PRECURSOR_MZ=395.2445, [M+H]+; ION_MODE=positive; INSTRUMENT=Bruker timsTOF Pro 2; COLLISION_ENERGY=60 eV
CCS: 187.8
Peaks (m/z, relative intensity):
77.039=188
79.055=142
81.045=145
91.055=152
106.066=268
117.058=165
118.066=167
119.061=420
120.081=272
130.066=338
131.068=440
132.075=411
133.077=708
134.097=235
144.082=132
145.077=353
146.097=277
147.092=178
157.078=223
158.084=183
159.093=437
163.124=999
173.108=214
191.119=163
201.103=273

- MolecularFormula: C23H30N4O2
- Connectivity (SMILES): COCCn1nccc1C12CCC(C1)C2C(=O)N1CCC(c2cccnc2)CC1
